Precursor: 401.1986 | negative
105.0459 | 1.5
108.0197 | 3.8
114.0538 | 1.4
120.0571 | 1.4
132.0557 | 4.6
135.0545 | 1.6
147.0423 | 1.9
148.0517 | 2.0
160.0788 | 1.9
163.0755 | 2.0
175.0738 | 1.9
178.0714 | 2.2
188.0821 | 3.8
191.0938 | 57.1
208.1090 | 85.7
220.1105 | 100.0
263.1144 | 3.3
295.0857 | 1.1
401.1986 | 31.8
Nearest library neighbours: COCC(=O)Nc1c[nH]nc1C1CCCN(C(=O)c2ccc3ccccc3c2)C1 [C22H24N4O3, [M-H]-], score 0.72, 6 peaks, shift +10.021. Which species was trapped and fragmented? [M-H]-. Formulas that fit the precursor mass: C21H27FN4O3 (-2.1 ppm), C16H31ClN8S (-5.5 ppm), C13H34N6O4S2 (-6.0 ppm), C22H36Cl2O2 (-8.4 ppm); 91 CHNOPSFCl formulas within 10 ppm. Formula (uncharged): C21H27FN4O3. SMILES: COCC(=O)Nc1c[nH]nc1C1CCCN(C(=O)C(C)(C)c2ccc(F)cc2)C1. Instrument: Bruker timsTOF Pro 2. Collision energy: 40 eV. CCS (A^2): 192.5.
